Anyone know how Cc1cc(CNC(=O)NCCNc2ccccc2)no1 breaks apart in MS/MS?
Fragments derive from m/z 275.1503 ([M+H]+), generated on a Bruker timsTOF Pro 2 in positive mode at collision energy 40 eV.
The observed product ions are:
moz <- c(77.0390, 84.0448, 87.0558, 91.0548, 93.0574, 93.0708, 96.0450, 99.0562, 103.0548, 113.0713, 118.0662, 120.0815, 163.0881, 182.0934)
ab <- c(3, 5, 3, 4, 3, 3, 18, 25, 6, 15, 28, 100, 8, 27)
ann <- c("C6H5+", "C4H6NO+", "C3H7N2O+", "C7H7+", "C6H7N+", NA, "C5H6NO+", "C4H7N2O+", "C8H7+", "C5H9N2O+", "C8H8N+", "C8H10N+", "C9H11N2O+", "C8H12N3O2+")
Collision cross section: 164.1
